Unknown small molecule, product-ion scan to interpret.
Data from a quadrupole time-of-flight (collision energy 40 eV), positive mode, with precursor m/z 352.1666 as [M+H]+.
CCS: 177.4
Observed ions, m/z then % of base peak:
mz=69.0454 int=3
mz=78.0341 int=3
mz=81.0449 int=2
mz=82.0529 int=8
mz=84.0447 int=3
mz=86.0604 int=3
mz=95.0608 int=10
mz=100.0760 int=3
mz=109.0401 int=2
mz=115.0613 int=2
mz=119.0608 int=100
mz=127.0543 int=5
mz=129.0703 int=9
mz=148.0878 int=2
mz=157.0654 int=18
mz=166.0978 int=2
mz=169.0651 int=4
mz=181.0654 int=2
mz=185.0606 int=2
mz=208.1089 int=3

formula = C20H21N3O3
smiles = C1C(OC)CC(c2ncc[nH]2)N1C(=O)COc1ccc2ccccc2c1
